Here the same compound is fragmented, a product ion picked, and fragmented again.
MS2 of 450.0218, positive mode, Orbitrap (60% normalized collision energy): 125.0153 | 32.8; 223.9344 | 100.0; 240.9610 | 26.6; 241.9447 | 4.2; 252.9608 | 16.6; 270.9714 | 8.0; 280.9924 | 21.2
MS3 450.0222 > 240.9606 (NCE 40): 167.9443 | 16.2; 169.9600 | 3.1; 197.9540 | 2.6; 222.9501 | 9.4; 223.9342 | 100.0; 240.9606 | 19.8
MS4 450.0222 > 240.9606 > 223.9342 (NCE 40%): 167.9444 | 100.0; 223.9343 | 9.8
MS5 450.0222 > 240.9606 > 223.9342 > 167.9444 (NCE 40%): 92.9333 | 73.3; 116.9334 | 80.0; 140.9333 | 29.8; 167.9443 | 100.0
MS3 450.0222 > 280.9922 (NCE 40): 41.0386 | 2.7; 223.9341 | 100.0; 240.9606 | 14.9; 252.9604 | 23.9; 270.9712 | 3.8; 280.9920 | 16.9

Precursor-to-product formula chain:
C19H18BrClN3O3+ -(C11H12ClNO)-> C8H6BrN2O2+ -(H3N)-> C8H3BrNO2+ -(C2O2)-> C6H3BrN+
C19H18BrClN3O3+ -(C8H8ClNO)-> C11H10BrN2O2+
{"adduct": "[M+H]+", "formula": "C19H17BrClN3O3", "smiles": "O=C(CCCn1c(=O)[nH]c2ccc(Br)cc2c1=O)NCc1cccc(Cl)c1"}
